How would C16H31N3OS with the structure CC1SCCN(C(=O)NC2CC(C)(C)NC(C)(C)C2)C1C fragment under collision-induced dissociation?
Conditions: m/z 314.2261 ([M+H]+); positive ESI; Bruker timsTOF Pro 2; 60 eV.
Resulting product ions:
Dominant [over 30%]: [87.0273, 81.0708, 115.0583]
Intermediate [5 to 30%]: [104.0173, 102.0383, 123.1176, 79.0551, 116.0536]
